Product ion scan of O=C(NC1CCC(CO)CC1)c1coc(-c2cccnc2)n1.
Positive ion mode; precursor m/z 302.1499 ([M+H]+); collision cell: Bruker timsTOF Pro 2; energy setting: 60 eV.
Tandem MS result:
strong (>30%): 79.042 117.045 135.056 105.045 107.060
medium (5-30%): 90.034 78.034 108.044 119.060 145.040 92.049 190.061
Collision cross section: 189.7
